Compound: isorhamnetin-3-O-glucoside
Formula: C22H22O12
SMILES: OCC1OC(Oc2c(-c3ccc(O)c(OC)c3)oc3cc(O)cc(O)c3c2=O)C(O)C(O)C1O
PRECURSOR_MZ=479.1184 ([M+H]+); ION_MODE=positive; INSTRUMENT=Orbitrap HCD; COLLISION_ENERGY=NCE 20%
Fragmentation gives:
85.0280, 14.4
97.0280, 4.4
145.0492, 7.1
317.0657, 100.0
